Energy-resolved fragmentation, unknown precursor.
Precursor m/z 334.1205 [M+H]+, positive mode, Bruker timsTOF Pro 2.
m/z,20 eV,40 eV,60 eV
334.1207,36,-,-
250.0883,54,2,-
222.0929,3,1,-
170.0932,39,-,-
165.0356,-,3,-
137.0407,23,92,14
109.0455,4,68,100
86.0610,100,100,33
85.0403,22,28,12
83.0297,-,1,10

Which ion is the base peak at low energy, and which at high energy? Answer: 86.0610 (C4H8NO+) and 109.0455 (C7H6F+), respectively.
Which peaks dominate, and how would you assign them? 250.0883 C13H13FNO3+; 137.0407 C8H6FO+; 109.0455 C7H6F+; 86.0610 C4H8NO+; 85.0403 C3H5N2O+. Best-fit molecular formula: C16H16FN3O4. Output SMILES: Cc1nnc(C2COCCN2C(=O)C2Cc3cc(F)ccc3O2)o1.
